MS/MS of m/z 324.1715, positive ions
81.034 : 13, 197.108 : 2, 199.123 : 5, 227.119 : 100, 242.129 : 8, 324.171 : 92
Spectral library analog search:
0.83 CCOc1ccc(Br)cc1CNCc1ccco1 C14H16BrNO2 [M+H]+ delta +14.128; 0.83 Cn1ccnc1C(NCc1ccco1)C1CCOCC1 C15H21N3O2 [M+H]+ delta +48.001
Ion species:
[M+H]+
Neutral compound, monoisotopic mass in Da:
323.1634
Proposed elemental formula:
C19H21N3O2
Peak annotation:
242.129 C14H16N3O+; 227.119 C14H15N2O+; 81.034 C5H5O+
SMILES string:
N#Cc1ccccc1CN1CCC(C(=O)NCc2ccco2)CC1
Instrument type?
Bruker timsTOF Pro 2
Energy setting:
20 eV
CCS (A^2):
178.3
